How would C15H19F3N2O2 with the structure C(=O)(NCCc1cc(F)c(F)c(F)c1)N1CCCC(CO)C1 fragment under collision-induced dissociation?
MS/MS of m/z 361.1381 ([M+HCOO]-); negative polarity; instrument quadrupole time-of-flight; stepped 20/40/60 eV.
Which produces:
157.0985	100 [C7H13N2O2-]
315.1327	92 [C15H18F3N2O2-]
145.0272	58 [C7H4F3-]
295.1263	14 [C15H17F2N2O2-]
125.0223	4
